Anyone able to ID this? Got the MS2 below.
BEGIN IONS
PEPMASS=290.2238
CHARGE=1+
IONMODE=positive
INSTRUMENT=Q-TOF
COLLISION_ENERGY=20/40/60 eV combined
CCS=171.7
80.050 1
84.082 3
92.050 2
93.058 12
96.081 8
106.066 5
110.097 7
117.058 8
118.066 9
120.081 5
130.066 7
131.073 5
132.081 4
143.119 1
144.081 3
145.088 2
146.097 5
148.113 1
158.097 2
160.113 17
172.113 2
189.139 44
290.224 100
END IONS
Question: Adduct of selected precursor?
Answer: [M+H]+
Question: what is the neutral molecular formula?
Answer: C17H27N3O
Question: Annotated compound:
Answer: N-(butan-2-yl)-2-[(2R)-2-[2-(pyridin-2-yl)ethyl]pyrrolidin-1-yl]acetamide
Question: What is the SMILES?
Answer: CCC(C)NC(=O)CN1CCCC1CCc1ccccn1
